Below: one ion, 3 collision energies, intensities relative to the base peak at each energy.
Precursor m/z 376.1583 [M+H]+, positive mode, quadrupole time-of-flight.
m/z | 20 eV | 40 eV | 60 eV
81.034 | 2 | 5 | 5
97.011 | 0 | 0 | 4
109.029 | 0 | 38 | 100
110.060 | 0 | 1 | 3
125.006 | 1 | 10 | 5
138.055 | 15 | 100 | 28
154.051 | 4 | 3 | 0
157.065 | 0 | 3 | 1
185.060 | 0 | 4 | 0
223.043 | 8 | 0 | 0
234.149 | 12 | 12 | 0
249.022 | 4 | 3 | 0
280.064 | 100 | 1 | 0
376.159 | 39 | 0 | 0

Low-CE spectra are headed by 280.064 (C13H14NO4S+); high-CE spectra are headed by 109.029 (C6H5O2+).
Q: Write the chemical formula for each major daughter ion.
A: 280.064 C13H14NO4S+; 234.149 C14H20NO2+; 138.055 C7H8NO2+; 125.006 C6H5OS+; 109.029 C6H5O2+
Q: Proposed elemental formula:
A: C20H25NO4S
Q: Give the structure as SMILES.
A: C(c1ccoc1C(=O)N(C)C1CCC(C)CC1)S(=O)(=O)c1ccccc1
Q: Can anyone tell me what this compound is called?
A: 3-[(benzenesulfonyl)methyl]-N-methyl-N-(4-methylcyclohexyl)furan-2-carboxamide
